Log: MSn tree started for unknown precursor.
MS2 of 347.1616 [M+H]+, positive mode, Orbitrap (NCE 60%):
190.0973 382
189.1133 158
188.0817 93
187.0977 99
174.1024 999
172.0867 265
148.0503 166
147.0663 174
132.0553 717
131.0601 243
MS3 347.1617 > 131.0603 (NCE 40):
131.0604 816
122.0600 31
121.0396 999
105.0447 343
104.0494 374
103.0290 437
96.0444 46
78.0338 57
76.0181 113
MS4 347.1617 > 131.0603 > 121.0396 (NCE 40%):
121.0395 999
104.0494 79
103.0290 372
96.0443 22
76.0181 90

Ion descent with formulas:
C19H19N6O+ -(C11H12N4O)-> C8H7N2+
1. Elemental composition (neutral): C19H18N6O
2. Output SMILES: c1cnc2[nH]cc(Cc3nc(-c4ccnc(N5CCCC5)c4)no3)c2c1
